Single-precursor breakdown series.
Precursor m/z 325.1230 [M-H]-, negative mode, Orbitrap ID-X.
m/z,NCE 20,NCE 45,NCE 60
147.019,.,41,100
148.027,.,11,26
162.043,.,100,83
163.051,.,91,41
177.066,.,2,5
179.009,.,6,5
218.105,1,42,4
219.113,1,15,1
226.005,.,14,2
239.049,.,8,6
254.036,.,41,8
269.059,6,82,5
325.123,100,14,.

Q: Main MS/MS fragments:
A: 269.059 C11H13N2O4S-, 254.036 C10H10N2O4S-, 226.005 C8H6N2O4S-, 219.113 C12H15N2O2-, 218.105 C12H14N2O2-, 163.051 C8H7N2O2-, 162.043 C8H6N2O2-
Q: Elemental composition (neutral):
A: C15H22N2O4S
Q: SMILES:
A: CC(C)S(=O)(=O)Nc1ccc2c(c1)OCC(C)(C)C(=O)N2C
